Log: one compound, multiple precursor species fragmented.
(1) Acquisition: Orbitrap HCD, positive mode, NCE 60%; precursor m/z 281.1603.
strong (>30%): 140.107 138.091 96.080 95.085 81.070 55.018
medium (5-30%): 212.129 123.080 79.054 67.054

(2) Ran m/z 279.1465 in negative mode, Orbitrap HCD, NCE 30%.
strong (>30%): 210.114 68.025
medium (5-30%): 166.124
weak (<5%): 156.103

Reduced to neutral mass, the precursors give 280.1530 from 281.1603 as [M+H]+; 280.1538 from 279.1465 as [M-H]-.
FORMULA	C13H20N4O3
FRAGMENTS	from the [M+H]+ precursor, 140.107 C8H14NO+; 138.091 C8H12NO+; 96.080 C6H10N+; 95.085 C7H11+; 55.018 C3H3O+
SMILES	O=C(O)CCC1CCCN(C(=O)CCn2cncn2)C1
